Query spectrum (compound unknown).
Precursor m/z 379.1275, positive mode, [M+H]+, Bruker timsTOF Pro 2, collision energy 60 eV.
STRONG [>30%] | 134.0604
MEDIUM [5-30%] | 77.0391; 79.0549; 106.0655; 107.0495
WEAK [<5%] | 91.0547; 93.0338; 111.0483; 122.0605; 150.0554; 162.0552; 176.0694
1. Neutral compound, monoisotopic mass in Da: 378.1191
2. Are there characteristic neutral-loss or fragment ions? 77.0391 = phenyl
3. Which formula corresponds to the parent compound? C19H17F3N2O3
4. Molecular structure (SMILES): O=C(CCN1C(=O)COc2ccccc21)N(CC(F)F)c1ccc(F)cc1
5. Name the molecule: N-(2,2-difluoroethyl)-N-(4-fluorophenyl)-3-(3-oxo-3,4-dihydro-2H-1,4-benzoxazin-4-yl)propanamide
